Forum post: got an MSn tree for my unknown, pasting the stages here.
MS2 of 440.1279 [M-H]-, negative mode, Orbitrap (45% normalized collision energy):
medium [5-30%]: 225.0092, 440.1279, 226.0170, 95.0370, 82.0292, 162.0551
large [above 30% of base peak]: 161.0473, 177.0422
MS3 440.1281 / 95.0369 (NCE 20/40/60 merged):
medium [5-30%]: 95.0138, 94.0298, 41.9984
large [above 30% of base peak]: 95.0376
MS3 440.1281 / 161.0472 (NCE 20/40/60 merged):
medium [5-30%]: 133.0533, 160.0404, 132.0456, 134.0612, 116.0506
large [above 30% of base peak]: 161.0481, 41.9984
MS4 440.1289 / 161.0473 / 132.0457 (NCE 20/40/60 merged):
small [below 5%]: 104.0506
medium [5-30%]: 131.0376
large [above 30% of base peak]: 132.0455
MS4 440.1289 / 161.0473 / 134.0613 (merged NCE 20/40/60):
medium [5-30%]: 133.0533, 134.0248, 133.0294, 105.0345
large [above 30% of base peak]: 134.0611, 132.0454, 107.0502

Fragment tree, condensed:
C22H22N3O5S-, minus C17H17N2O4S gives C5H5NO-
C22H22N3O5S-, minus C13H15N2O3S gives C9H7NO2-, minus CHO gives C8H6NO-
{"formula": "C22H23N3O5S", "name": "7-{[2-(2,3-DIHYDRO-1H-INDOLE-1-CARBONYL)PYRROLIDIN-1-YL]SULFONYL}-6-METHYL-3,4-DIHYDRO-2H-1,4-BENZOXAZIN-3-ONE", "smiles": "Cc1cc2c(cc1S(=O)(=O)N1CCCC1C(=O)N1CCc3ccccc31)OCC(=O)N2"}
